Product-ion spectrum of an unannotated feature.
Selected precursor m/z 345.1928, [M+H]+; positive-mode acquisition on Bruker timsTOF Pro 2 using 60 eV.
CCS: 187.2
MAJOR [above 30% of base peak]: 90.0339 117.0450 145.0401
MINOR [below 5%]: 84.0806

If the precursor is [M+H]+, then M = 345.1928 - 1.0073 = 344.1855 Da.
Formula: C18H24N4O3, +2.0 ppm, RDBE 9 (one of 43 candidates at 10 ppm).
Here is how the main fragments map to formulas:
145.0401 C8H5N2O+, loss of C10H20N2O2
117.0450 C7H5N2+, loss of C11H20N2O3
90.0339 C6H4N+, loss of C12H21N3O3
The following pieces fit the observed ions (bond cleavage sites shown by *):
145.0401 *C(=O)c1ccc2[nH]ncc2c1
117.0450 *c1ccc2[nH]ncc2c1
It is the C18H24N4O3 compound drawn as CCC(CO)NC(=O)C1CCCN(C(=O)c2ccc3[nH]ncc3c2)C1.
